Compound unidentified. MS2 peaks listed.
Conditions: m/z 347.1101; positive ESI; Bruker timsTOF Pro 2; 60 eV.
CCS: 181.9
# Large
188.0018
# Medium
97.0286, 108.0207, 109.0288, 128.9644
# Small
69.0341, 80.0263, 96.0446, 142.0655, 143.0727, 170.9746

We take [M+H]+, so the intact neutral weighs 347.1101 - 1.0073 = 346.1028 Da.
Accurate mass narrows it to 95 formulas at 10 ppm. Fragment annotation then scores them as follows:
C13H20FN4O2PS -0.1 ppm, 86%
C14H20ClFN4OS -0.6 ppm, 86%
C14H22N2O4S2 +2.1 ppm, 99%
m/z 128.9644 unexplained by C13H20FN4O2PS; explained by C14H22N2O4S2 as C4HO3S+.
Given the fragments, C14H22N2O4S2 is the most plausible formula (+2.1 ppm; RDBE 5).
Product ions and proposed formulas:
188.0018 C6H6NO4S+, loss of C8H17NS
128.9644 C4HO3S+, loss of C10H22N2OS
109.0288 C6H5O2+, loss of C8H18N2O2S2
108.0207 C6H4O2+, loss of C8H19N2O2S2
96.0446 C5H6NO+, loss of C9H17NO3S2
Each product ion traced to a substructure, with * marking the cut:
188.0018 *C(=O)c1cc(S(N)(=O)=O)oc1C
109.0288 *C(=O)c1cc(*)oc1C
108.0207 *C(=O)c1cc(*)oc1C
The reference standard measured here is 4-(2,2-diethylthiomorpholine-4-carbonyl)-5-methylfuran-2-sulfonamide, C14H22N2O4S2, CCC1(CC)CN(C(=O)c2cc(S(N)(=O)=O)oc2C)CCS1.
Positional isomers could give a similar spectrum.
